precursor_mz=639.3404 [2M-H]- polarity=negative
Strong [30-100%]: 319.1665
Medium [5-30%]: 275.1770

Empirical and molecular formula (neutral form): C17H24N2O4. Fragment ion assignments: 319.1665 C17H23N2O4-, 275.1770 C16H23N2O2-. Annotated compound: 4-({[3-(2-methylpropyl)morpholine-4-carbonyl]amino}methyl)benzoic acid. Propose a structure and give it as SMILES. CC(C)CC1COCCN1C(=O)NCc1ccc(C(=O)O)cc1. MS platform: Bruker timsTOF Pro 2. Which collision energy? 40 eV. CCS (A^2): 259.8.
